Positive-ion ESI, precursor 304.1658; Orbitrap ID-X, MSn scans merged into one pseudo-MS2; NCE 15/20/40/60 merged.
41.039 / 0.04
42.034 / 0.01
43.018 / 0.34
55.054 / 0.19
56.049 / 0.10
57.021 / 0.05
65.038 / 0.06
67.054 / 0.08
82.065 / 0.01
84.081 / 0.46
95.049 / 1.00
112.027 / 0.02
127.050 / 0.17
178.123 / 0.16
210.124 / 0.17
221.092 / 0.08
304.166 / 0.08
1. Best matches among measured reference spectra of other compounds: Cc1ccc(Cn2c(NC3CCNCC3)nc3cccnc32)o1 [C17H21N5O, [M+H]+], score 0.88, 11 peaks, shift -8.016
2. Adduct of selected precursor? [M+H]+
3. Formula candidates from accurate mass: C16H21N3O3 (+0.8 ppm), C14H23F2N3S (+1.5 ppm), C9H21N9OS (-1.5 ppm), C13H22FN3O4 (-3.0 ppm); 11 CHNOPSFCl formulas within 5 ppm
4. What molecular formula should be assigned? C16H21N3O3
5. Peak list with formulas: 95.049 C6H7O+, 84.081 C5H10N+, 43.018 C2H3O+
6. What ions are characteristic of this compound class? 84.081 = tetrahydropyridinium (piperidine type)
7. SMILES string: N1(Cc2ccc(C)o2)CCC(Oc2ncc(OC)cn2)CC1
